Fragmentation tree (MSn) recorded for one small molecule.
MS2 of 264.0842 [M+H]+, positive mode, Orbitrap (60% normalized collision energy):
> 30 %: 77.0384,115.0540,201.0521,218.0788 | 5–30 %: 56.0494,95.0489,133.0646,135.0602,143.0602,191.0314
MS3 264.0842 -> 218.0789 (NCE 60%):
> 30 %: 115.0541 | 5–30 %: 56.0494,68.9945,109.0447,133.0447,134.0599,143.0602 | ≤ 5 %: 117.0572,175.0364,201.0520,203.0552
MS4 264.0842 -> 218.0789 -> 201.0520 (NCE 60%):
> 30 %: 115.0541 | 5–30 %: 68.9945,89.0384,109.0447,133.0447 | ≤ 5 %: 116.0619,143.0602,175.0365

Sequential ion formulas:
C11H13F3NO3+ -(CH2O2)-> C10H11F3NO+ -(H3N)-> C10H8F3O+
Molecular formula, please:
C11H12F3NO3
SMILES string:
CC(N)(Cc1ccc(OC(F)(F)F)cc1)C(=O)O
